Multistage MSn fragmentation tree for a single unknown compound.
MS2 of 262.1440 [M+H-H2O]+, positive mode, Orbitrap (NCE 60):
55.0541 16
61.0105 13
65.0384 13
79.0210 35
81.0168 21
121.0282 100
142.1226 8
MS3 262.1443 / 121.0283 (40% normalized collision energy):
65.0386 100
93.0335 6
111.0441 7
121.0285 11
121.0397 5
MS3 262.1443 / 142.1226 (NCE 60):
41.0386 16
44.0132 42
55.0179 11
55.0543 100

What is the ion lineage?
C15H20NO3+, minus C8H15NO gives C7H5O2+
C15H20NO3+, minus C7H4O2 gives C8H16NO+
FORMULA: C15H21NO4
SMILES: C(CCCCCCC(=O)O)NC(=O)c1ccccc1O
NAME: Salcaprozic acid
